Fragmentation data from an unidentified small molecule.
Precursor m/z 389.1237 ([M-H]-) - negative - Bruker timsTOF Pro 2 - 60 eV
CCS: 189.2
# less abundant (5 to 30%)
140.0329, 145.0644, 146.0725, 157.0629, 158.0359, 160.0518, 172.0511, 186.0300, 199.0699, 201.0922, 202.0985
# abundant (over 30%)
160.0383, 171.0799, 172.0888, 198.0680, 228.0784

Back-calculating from [M-H]-, 389.1237 + 1.0073 yields a neutral mass of 390.1310 Da.
Mass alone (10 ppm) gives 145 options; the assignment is C19H17F3N4O2, error +1.6 ppm, RDBE 12.
With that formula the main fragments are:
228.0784 C12H10N3O2-, loss of C7H6F3N
202.0985 C11H12N3O-, loss of C8H4F3NO
186.0300 C9H4N3O2-, loss of C10H12F3N
172.0511 C9H6N3O-, loss of C10H10F3NO
160.0518 C8H6N3O-, loss of C11H10F3NO
160.0383 C7H5F3N-, loss of C12H11N3O2
158.0359 C8H4N3O-, loss of C11H12F3NO
Fragment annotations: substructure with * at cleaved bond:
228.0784 *C(=O)Nc1ccc2[nH]c(C3CCCO3)nc2c1
202.0985 *Nc1ccc2[nH]c(C3CCCO3)nc2c1
160.0518 *C(=O)Nc1ccc2[nH]c(*)nc2c1
160.0383 *c1cc(C(F)(F)F)cnc1C
Structure: Cc1ncc(C(F)(F)F)cc1C(=O)Nc1ccc2[nH]c(C3CCCO3)nc2c1 (C19H17F3N4O2).
